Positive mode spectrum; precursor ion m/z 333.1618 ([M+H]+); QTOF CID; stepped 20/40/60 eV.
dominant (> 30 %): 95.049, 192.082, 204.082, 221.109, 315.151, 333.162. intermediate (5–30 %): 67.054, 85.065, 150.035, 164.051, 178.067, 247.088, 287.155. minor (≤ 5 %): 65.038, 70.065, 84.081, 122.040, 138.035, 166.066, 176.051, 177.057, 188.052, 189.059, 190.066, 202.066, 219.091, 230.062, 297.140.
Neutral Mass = 332.1536
Precursor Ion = C18H22FN2O3+
Neutral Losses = H2O (water) to 315.151
Formula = C18H21FN2O3
Smiles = O=C(N1CCCC(c2nc3ccc(F)cc3o2)C1)C1(O)CCCC1
Name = 1-[3-(6-fluoro-1,3-benzoxazol-2-yl)piperidine-1-carbonyl]cyclopentan-1-ol
